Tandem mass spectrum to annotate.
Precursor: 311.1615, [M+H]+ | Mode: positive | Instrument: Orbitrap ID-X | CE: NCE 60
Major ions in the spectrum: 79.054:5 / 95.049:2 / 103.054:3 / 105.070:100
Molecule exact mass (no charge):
310.1542
Give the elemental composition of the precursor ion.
C16H19N6O+
Fragment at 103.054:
C8H7+
Molecular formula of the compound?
C16H18N6O
What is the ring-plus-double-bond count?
11
Elucidated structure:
c1(N)nnnn1NCc1ccc(OCc2cccc(C)c2)cc1
